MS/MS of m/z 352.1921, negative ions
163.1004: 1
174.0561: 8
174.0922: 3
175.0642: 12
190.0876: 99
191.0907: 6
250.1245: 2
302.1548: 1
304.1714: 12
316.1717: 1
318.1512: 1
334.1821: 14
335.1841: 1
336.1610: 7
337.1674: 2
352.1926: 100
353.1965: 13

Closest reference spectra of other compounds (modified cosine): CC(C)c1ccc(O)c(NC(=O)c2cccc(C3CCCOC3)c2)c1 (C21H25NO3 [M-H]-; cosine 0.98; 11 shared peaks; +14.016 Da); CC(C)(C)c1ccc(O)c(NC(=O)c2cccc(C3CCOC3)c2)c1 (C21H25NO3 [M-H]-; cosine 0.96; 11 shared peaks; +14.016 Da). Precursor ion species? [M-H]-. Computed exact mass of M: 353.1991. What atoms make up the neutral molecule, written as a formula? C22H27NO3. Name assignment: N-(5-tert-butyl-2-hydroxyphenyl)-3-(oxan-3-yl)benzamide. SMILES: CC(C)(C)c1ccc(O)c(NC(=O)c2cccc(C3CCCOC3)c2)c1. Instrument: Bruker timsTOF Pro 2. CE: 40 eV. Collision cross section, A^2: 201.4.
